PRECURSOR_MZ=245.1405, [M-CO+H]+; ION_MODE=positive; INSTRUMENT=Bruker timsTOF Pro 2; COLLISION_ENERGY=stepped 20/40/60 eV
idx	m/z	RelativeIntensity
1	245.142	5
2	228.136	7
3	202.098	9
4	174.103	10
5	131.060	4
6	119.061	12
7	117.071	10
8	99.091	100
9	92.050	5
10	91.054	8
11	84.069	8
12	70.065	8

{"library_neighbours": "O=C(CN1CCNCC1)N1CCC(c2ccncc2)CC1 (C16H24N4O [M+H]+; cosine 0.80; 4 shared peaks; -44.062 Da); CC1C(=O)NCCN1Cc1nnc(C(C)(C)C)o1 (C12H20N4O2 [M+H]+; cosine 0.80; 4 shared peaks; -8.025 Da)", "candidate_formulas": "C6H18ClFN8O (+1.9 ppm), C14H16N4O2 (+3.0 ppm), C10H21FO7 (+3.7 ppm), C9H17ClN8 (+6.1 ppm), C11H20N4O2S (-9.4 ppm); 19 CHNOPSFCl formulas within 10 ppm", "formula": "C14H16N4O2", "fragments": "174.103 C10H12N3+, 119.061 C7H7N2+, 99.091 C5H11N2+", "smiles": "CC1C(=O)NCCN1Cc1nc(-c2ccccc2)no1"}
